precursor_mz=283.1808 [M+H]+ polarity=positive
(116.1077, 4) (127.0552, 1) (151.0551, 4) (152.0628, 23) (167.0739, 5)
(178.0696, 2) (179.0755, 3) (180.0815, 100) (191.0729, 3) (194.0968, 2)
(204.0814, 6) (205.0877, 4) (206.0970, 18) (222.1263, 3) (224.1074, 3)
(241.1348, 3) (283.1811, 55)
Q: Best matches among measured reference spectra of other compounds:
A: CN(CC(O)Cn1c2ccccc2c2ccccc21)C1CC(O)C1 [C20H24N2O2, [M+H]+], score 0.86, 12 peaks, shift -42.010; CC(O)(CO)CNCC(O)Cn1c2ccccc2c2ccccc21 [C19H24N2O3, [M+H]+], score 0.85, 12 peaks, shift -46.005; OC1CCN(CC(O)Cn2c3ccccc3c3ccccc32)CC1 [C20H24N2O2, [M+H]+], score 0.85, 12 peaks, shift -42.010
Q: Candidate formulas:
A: C18H22N2O (+1.1 ppm), C10H26N4O3S (+3.4 ppm), C8H23FN8S (-5.4 ppm), C12H27ClN2O3 (+8.9 ppm), C11H27N2O4P (+9.5 ppm); 15 CHNOPSFCl formulas within 10 ppm
Q: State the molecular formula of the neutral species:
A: C18H22N2O
Q: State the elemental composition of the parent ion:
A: C18H23N2O+
Q: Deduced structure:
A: CC(C)NCC(O)Cn1c2ccccc2c2ccccc21
Q: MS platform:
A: Bruker timsTOF Pro 2
Q: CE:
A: 20/40/60 eV combined
Q: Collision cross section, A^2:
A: 161.0
